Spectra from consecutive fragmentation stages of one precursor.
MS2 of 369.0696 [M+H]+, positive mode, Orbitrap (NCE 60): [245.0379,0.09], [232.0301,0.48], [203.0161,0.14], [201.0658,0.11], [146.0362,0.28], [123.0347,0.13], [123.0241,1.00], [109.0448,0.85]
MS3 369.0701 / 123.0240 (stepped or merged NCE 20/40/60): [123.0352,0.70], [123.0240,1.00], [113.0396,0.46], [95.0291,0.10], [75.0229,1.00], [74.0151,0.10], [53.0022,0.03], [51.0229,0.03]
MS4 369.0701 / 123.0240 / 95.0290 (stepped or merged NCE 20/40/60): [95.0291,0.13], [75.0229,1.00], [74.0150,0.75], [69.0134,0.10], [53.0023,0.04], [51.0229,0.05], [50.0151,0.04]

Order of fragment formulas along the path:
C19H14FN2O3S+, minus C12H10N2O2S gives C7H4FO+, minus CO gives C6H4F+
Formula	C19H13FN2O3S
Smiles	Fc1ccc(C(=O)CSc2ccc(-c3ccc4c(c3)OCO4)nn2)cc1
